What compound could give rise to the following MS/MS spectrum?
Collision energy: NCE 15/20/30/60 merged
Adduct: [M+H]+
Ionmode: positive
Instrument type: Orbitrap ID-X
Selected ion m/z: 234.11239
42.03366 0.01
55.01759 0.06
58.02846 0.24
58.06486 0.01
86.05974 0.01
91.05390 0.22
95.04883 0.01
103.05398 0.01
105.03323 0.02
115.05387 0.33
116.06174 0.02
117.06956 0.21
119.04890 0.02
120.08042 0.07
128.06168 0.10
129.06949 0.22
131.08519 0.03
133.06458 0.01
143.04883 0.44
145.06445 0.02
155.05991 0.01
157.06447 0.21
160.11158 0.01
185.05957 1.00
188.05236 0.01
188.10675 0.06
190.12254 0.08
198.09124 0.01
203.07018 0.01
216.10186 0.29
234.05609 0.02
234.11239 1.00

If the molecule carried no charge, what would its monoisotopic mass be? 233.1052
Ion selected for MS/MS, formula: C13H16NO3+
Which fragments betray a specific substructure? 91.05390 = benzyl/tropylium
Molecular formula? C13H15NO3
Substructures: carboxylic acid; lactam; benzene ring
Compound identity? 1-methyl-6-oxo-2-phenylpiperidine-3-carboxylic acid
SMILES: CN1C(=O)CCC(C(=O)O)C1c1ccccc1
